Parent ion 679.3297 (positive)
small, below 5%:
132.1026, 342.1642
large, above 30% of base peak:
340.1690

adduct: [2M+H]+
formula: C16H25N3O3S
fragments: 340.1690 C16H26N3O3S+
groups: methoxy; urea; morpholine; thiazole
smiles: COCC1CN(C(=O)Nc2nc3c(s2)CCCCCC3)CCO1
name: N-{4H,5H,6H,7H,8H,9H-cycloocta[d][1,3]thiazol-2-yl}-2-(methoxymethyl)morpholine-4-carboxamide
instrument: Bruker timsTOF Pro 2
collision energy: 20 eV
ccs: 253.6
